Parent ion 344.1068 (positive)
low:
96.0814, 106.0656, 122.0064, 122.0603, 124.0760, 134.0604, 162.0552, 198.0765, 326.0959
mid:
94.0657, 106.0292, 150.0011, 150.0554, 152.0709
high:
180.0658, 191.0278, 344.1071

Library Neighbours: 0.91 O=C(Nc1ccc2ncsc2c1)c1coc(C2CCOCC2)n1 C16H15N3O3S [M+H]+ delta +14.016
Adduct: [M+H]+
Candidate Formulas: C17H17N3O3S (+1.3 ppm), C14H21ClF3NOS (+3.1 ppm), C13H16F2N5O2P (-4.2 ppm); 77 CHNOPSFCl formulas within 10 ppm
Formula: C17H17N3O3S
Fragments: 191.0278 C9H7N2OS+, 180.0658 C9H10NO3+, 152.0709 C8H10NO2+, 150.0554 C8H8NO2+, 94.0657 C6H8N+
Smiles: Cc1nc2ccc(NC(=O)c3coc(C4CCOCC4)n3)cc2s1
Instrument: Bruker timsTOF Pro 2
Collision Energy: 20/40/60 eV combined
Ccs: 191.5
